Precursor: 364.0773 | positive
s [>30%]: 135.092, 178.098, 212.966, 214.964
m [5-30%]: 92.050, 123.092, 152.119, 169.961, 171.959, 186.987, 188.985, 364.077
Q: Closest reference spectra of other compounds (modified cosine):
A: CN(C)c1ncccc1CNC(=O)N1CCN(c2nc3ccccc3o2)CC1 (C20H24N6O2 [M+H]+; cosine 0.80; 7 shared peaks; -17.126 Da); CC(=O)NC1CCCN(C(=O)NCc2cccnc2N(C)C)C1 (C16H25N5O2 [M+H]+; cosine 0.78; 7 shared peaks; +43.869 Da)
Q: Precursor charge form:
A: [M+H]+
Q: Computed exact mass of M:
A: 363.0695
Q: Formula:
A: C15H18BrN5O
Q: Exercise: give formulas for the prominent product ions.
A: 212.966 C7H6BrN2O+, 186.987 C6H8BrN2+, 178.098 C9H12N3O+, 135.092 C8H11N2+, 92.050 C6H6N+
Q: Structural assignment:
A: Cc1nc(NC(=O)NCc2cccnc2N(C)C)ccc1Br
Q: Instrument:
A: Bruker timsTOF Pro 2
Q: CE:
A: 20/40/60 eV combined
Q: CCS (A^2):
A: 176.7
